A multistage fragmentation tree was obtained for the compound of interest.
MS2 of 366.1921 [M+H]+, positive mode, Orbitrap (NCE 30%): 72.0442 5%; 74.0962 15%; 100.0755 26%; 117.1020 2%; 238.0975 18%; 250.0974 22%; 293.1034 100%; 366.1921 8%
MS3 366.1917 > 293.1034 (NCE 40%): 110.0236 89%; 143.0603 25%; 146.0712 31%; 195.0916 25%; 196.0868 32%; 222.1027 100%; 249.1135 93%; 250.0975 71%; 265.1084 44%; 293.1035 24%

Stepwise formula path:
C20H24N5O2+ -(C4H11N)-> C16H13N4O2+
formula: C20H23N5O2
name: N,N-diethyl-9-oxo-2-phenyl-1,5,6,9-tetrahydropyrazolo[1,5-a]pyrido[4,3-d]pyrimidine-7(8H)-carboxamide
smiles: c1ccccc1-c1cc2nc3c(c(=O)n2[nH]1)CN(C(=O)N(CC)CC)CC3
